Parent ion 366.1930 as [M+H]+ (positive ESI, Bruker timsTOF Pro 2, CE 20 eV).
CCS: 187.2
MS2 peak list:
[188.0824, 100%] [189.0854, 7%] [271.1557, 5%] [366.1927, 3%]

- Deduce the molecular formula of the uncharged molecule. C20H23N5O2
- Record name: 2-[(1-{2,5,7-trimethylpyrazolo[1,5-a]pyrimidine-3-carbonyl}piperidin-4-yl)oxy]pyridine
- Assigned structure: Cc1cc(C)n2nc(C)c(C(=O)N3CCC(Oc4ccccn4)CC3)c2n1
